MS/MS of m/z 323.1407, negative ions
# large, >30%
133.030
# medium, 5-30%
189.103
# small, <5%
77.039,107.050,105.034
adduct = [M-H]-
formula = C19H20N2O3
rdbe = 11
smiles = Cc1ccccc1C1C(=O)NCCN1C(=O)Cc1cccc(O)c1
name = 4-[2-(3-hydroxyphenyl)acetyl]-3-(2-methylphenyl)piperazin-2-one
instrument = Bruker timsTOF Pro 2
collision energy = 40 eV
ccs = 181.5
